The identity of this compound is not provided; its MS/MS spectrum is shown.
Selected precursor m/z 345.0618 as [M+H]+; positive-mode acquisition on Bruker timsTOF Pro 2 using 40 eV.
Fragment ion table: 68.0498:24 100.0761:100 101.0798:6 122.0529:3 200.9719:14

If [M+H]+ is correct, the neutral compound is 345.0618 - 1.0073 = 344.0545 Da.
The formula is C14H18BrFN2O2 (+2.8 ppm, RDBE 6).
So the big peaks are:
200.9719 C8H7BrF+, loss of C6H12N2O2
100.0761 C5H10NO+, loss of C9H9BrFNO
68.0498 C4H6N+, loss of C10H13BrFNO2
Fragment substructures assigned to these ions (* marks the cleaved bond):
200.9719 *CCc1cc(Br)ccc1F
100.0761 *C1CC(OC)CN1
68.0498 *C1CNC(*)C1
The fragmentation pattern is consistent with c1(F)ccc(Br)cc1CCNC(=O)C1CC(OC)CN1, formula C14H18BrFN2O2.
